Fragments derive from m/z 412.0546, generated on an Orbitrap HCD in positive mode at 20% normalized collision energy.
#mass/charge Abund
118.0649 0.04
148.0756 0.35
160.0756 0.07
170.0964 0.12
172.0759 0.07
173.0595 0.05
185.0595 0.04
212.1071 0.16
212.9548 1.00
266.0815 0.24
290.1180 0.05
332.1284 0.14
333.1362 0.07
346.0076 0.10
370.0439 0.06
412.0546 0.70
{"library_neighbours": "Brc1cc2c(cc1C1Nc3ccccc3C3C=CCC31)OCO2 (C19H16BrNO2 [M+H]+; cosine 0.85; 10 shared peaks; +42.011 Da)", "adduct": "[M+H]+", "formula": "C21H18BrNO3", "fragments": "332.1284 C21H18NO3+; 266.0815 C16H12NO3+; 212.9548 C8H6BrO2+; 212.1071 C14H14NO+; 148.0756 C9H10NO+", "class": "Organoheterocyclic compounds > Quinolines and derivatives > Hydroquinolines", "smiles": "CC(=O)c1ccc2c(c1)C1C=CCC1C(c1cc3c(cc1Br)OCO3)N2", "name": "GPR30 Agonist, G-1"}
